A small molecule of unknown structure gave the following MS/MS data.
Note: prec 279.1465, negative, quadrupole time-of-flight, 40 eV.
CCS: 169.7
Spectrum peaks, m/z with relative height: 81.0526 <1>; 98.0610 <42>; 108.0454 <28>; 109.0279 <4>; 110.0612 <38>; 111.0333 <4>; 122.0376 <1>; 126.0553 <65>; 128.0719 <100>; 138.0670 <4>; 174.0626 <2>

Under [M-H]-, neutral M equals 279.1465 + 1.0073 = 280.1538 Da.
Mass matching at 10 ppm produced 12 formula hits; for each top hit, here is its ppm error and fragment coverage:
C13H20N4O3 +0.8 ppm, 99%
C8H21ClN8O +3.9 ppm, 88%
C11H25N2O4P -5.1 ppm, 88%
C11H19F3N4O +9.6 ppm, 98%
The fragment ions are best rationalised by C13H20N4O3 (delta +0.8 ppm, RDBE 6).
Assign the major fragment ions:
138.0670 C6H8N3O-, loss of C7H11NO2
128.0719 C6H10NO2-, loss of C7H9N3O
126.0553 C6H8NO2-, loss of C7H11N3O
110.0612 C6H8NO-, loss of C7H11N3O2
109.0279 C6H5O2-, loss of C7H14N4O
108.0454 C6H6NO-, loss of C7H13N3O2
98.0610 C5H8NO-, loss of C8H11N3O2
Give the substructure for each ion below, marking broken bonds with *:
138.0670 *Nc1cc(OCC)ncn1
128.0719 *C1(C(N)=O)CCOCC1
126.0553 *C1(C(N)=O)CCOCC1
110.0612 *NCC1(*)CCOCC1
Annotated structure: 4-{[(6-ethoxypyrimidin-4-yl)amino]methyl}oxane-4-carboxamide (C13H20N4O3), CCOc1cc(NCC2(C(N)=O)CCOCC2)ncn1
